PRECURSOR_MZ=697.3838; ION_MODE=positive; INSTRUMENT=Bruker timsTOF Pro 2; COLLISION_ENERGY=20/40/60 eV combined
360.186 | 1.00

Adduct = [2M+Na]+
Neutral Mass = 337.1977
Formula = C15H26F3N3O2
Rdbe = 3
